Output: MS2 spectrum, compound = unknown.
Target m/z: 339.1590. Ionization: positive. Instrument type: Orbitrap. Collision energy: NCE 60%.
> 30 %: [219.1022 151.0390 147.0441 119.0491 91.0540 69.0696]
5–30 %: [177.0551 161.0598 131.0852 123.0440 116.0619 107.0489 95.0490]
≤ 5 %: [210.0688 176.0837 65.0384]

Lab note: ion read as [M+H]+, so M = 339.1590 - 1.0073 = 338.1517 Da.
Got 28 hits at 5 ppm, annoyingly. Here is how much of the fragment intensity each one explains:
C21H22O4 -0.3 ppm, 99%
C16H23ClN4O2 +2.3 ppm, 100%
C14H22N6O2S -2.3 ppm, 100%
C18H23FO5 -3.6 ppm, 100%
Fragment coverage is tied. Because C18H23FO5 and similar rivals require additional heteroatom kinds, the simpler C21H22O4 is chosen (-0.3 ppm; RDBE 11).
Observed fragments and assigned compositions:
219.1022 C13H15O3+, loss of C8H8O
161.0598 C10H9O2+, loss of C11H14O2
151.0390 C8H7O3+, loss of C13H16O
147.0441 C9H7O2+, loss of C12H16O2
119.0491 C8H7O+, loss of C13H16O3
91.0540 C7H7+, loss of C14H16O4; benzyl/tropylium
69.0696 C5H9+, loss of C16H14O4; prenyl cation
npclassifier: Shikimates and Phenylpropanoids > Flavonoids > Flavanones
Our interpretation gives Bavachinin (C21H22O4): COc1cc2c(cc1CC=C(C)C)C(=O)CC(c1ccc(O)cc1)O2
